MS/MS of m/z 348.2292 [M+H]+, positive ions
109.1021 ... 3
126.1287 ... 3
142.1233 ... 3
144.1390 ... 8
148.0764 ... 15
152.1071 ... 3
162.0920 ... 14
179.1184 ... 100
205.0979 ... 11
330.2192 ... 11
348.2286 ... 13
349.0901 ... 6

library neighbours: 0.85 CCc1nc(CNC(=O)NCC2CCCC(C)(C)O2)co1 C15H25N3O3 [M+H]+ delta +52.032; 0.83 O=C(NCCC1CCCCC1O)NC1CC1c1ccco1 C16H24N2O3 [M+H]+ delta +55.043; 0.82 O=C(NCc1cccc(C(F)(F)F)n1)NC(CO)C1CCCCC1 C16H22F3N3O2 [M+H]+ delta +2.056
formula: C19H29N3O3
groups: amide, urea, benzene ring
smiles: CNC(=O)c1cccc(CCNC(=O)NCC2CC(C)OC(C)C2)c1
instrument: Bruker timsTOF Pro 2
collision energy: 20 eV
ccs: 184.3
